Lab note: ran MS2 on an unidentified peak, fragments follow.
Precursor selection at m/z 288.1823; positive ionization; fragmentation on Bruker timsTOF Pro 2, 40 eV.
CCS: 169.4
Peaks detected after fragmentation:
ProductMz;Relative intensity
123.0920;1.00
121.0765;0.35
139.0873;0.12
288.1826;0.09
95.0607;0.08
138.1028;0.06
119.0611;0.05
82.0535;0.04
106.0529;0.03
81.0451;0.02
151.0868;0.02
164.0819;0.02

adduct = [M+H]+
formula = C15H21N5O
smiles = c1(C)nn(C)c(C)c1CC(=O)NC1CCc2nccn2C1
